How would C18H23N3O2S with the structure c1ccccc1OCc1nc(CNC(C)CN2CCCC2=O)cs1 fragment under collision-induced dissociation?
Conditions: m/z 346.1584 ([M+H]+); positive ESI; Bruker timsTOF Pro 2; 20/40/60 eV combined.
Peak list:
Strong (>30%): 126.092; 346.159 | Medium (5-30%): 69.033; 77.038; 98.097; 107.050; 111.014; 204.048; 328.148 | Weak (<5%): 110.006; 160.076; 170.060; 171.068; 176.053; 235.114; 253.125
CCS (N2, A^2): 184.4
